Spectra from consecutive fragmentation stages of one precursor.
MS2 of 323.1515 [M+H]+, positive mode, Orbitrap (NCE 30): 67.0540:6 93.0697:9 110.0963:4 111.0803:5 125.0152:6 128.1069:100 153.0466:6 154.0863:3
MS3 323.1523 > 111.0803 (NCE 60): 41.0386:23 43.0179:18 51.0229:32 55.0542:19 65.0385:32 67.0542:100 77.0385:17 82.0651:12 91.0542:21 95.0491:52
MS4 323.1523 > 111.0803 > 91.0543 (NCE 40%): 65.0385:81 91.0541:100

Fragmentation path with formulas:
C17H24ClN2O2+ -(C10H13ClN2O)-> C7H11O+ -(H4O)-> C7H7+
Formula: C17H23ClN2O2
Smiles: CCC(NC(=O)N1C2CCC1C(CO)C2)c1ccc(Cl)cc1
